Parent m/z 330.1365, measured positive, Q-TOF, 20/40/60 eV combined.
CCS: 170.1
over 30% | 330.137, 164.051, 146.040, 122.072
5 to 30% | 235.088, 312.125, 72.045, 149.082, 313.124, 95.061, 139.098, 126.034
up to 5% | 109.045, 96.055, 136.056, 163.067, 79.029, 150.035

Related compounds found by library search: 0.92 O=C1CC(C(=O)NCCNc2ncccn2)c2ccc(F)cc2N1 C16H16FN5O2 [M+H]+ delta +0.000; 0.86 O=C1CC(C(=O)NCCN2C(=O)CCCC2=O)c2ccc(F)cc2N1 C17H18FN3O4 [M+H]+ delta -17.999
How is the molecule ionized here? [M+H]+
Formulas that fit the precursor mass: C16H16FN5O2 (+1.3 ppm), C11H19F4N5S (-1.5 ppm), C9H24N5O4PS (+1.7 ppm), C13H22F3NO3S (+6.0 ppm); 44 CHNOPSFCl formulas within 10 ppm
Proposed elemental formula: C16H16FN5O2
Peak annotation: 312.125 C16H15FN5O+; 235.088 C12H12FN2O2+; 164.051 C9H7FNO+; 149.082 C7H9N4+; 146.040 C9H5FN+; 122.072 C6H8N3+; 95.061 C5H7N2+; 72.045 C3H6NO+
Elucidated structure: Fc1ccc2c(c1)NC(=O)CC2C(=O)NCCNc1cnccn1
Known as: 7-fluoro-2-oxo-N-{2-[(pyrazin-2-yl)amino]ethyl}-1,2,3,4-tetrahydroquinoline-4-carboxamide
